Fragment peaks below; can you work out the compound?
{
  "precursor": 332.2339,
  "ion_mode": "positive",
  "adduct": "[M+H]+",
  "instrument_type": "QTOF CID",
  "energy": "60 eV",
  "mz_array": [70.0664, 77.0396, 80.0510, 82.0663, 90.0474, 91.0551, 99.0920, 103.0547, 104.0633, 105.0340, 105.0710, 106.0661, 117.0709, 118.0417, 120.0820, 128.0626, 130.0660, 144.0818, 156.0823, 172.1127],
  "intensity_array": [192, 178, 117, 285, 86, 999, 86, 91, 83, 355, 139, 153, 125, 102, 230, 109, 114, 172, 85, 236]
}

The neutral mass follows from [M+H]+ as 332.2339 - 1.0073 = 331.2266 Da.
10 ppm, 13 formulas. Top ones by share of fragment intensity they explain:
C19H29N3O2 +2.0 ppm, 100%
C12H26FN9O +6.6 ppm, 70%
C14H27F2N7 -9.0 ppm, 82%
C17H28F3N3 +9.3 ppm, 67%
Formula C19H29N3O2 matches the most product ion signal (+2.0 ppm, 7 rings plus double bonds).
Product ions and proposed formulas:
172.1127 C12H14N+, loss of C7H16N2O2
144.0818 C10H10N+, loss of C9H20N2O2
120.0820 C8H10N+, loss of C11H20N2O2
106.0661 C7H8N+, loss of C12H22N2O2
105.0340 C7H5O+, loss of C12H25N3O; benzoyl
91.0551 C7H7+, loss of C12H23N3O2; benzyl/tropylium
82.0663 C5H8N+, loss of C14H22N2O2
77.0396 C6H5+, loss of C13H25N3O2; phenyl
70.0664 C4H8N+, loss of C15H22N2O2
Compound: 1-{4-[(2,6-dimethylmorpholin-4-yl)methyl]benzoyl}piperidin-3-amine. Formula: C19H29N3O2. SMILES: O=C(c1ccc(CN2CC(C)OC(C)C2)cc1)N1CCCC(N)C1.
